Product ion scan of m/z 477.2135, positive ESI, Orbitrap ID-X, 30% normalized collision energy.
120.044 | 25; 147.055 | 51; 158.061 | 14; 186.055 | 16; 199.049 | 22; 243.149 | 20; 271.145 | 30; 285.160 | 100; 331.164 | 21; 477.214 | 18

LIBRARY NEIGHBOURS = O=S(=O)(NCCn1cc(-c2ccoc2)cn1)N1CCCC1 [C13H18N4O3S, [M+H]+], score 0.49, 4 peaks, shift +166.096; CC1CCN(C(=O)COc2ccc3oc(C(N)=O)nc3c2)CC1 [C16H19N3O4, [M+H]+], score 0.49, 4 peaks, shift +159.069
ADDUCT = [M+H]+
NEUTRAL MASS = 476.2060
FORMULA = C26H28N4O5
FRAGMENTS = 285.160 C17H21N2O2+; 271.145 C16H19N2O2+; 243.149 C15H19N2O+; 186.055 C11H8NO2+; 158.061 C10H8NO+; 147.055 C8H7N2O+; 120.044 C7H6NO+
SMILES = COC(=O)C(CC1(O)c2ccccc2N2C(=O)C(CC(C)C)NC21)n1cnc2ccccc2c1=O
